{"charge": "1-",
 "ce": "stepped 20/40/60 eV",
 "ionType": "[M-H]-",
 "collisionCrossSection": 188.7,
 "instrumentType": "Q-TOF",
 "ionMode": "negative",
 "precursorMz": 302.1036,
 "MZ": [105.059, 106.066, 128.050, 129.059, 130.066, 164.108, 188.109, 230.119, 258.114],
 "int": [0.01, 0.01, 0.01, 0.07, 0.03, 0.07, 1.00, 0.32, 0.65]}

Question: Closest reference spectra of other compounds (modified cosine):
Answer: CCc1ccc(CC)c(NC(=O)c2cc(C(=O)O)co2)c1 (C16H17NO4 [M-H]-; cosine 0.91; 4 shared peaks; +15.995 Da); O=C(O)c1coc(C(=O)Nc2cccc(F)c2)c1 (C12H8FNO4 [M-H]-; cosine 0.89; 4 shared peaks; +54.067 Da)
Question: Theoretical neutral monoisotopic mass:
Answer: 303.1107
Question: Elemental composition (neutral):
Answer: C16H17NO5
Question: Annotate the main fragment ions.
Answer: 258.114 C15H16NO3-; 230.119 C14H16NO2-; 164.108 C10H14NO-; 129.059 C9H7N-
Question: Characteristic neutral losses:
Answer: CO2 (carbon dioxide) to 258.114
Question: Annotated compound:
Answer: 5-({3-[(propan-2-yloxy)methyl]phenyl}carbamoyl)furan-3-carboxylic acid
Question: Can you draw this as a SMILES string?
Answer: CC(C)OCc1cccc(NC(=O)c2cc(C(=O)O)co2)c1
